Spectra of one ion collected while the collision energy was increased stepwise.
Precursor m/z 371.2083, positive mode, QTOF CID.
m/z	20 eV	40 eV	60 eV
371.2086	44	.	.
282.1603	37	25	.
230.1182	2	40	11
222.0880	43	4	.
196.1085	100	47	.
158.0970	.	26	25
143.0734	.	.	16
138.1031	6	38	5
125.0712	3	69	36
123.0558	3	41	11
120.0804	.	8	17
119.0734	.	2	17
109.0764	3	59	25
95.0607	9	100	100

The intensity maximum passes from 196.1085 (C9H14N3O2+) at low energy to 95.0607 (C5H7N2+) at high energy.
What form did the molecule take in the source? [M+H]+
Can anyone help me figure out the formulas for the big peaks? 282.1603 C17H20N3O+, 230.1182 C14H16NO2+, 222.0880 C10H12N3O3+, 196.1085 C9H14N3O2+, 158.0970 C11H12N+, 143.0734 C10H9N+, 138.1031 C7H12N3+, 125.0712 C6H9N2O+
Proposed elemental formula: C20H26N4O3
Best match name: rac-(2R,3S)-N-(2,5-diethylphenyl)-4-methyl-3-(1-methyl-1H-pyrazol-4-yl)-5-oxomorpholine-2-carboxamide
Predicted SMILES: CCc1ccc(CC)c(NC(=O)C2OCC(=O)N(C)C2c2cnn(C)c2)c1
